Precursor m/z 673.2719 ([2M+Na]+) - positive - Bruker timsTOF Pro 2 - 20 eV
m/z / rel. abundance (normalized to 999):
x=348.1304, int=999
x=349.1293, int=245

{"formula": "C16H18F3N3O"}
